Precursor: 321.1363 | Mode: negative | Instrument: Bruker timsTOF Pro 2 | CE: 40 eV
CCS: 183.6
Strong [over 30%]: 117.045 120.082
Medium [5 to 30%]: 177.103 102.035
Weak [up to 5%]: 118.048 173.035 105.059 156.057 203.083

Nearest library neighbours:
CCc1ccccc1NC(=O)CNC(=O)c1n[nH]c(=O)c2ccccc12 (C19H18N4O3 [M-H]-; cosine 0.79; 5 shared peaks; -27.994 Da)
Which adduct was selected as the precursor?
[M-H]-
Candidate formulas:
C18H18N4O2 (+1.9 ppm), C14H26O6S (-4.4 ppm), C10H22F4N4OS (-4.6 ppm); 38 CHNOPSFCl formulas within 10 ppm
Suggest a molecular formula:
C18H18N4O2
Interpreted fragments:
177.103 C10H13N2O-, 173.035 C9H5N2O2-, 120.082 C8H10N-, 117.045 C7H5N2-, 102.035 C7H4N-
Proposed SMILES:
c1(CC)cccc(NC(=O)CNC(=O)c2cnn3ccccc23)c1
Structure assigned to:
N-(3-ethylphenyl)-2-({pyrazolo[1,5-a]pyridin-3-yl}formamido)acetamide
